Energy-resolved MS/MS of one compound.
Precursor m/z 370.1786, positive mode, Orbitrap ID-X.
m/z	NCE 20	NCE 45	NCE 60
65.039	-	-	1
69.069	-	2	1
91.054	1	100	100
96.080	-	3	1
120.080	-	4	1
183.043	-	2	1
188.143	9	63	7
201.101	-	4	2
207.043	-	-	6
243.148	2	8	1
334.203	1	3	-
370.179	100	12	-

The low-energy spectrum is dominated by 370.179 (C20H25ClN5+), the high-energy spectrum by 91.054 (C7H7+).
Ion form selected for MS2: [M+H]+. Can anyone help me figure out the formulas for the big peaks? 188.143 C13H18N+, 91.054 C7H7+. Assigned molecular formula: C20H24ClN5. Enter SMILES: CC1CCN(Cc2ccccc2)CC1N(C)c1nc(Cl)nc2[nH]ccc12.
